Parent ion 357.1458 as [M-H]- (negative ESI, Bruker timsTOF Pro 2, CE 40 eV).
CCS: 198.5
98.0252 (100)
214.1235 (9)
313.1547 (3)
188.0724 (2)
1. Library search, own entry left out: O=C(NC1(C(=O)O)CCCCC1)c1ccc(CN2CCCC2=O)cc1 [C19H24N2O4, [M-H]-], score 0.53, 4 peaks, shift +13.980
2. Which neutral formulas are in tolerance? C19H22N2O5 (+0.6 ppm), C17H27O6P (-4.0 ppm), C15H28ClFO6 (-7.7 ppm); 75 CHNOPSFCl formulas within 10 ppm
3. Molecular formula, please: C19H22N2O5
4. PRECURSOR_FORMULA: C19H21N2O5-
5. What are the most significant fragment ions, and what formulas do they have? 313.1547 C18H21N2O3-, 214.1235 C14H16NO-, 98.0252 C4H4NO2-
6. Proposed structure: O=C(NC1(C(=O)O)CCCCC1)c1ccc(CN2C(=O)CCC2=O)cc1
7. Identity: 1-{4-[(2,5-dioxopyrrolidin-1-yl)methyl]benzamido}cyclohexane-1-carboxylic acid
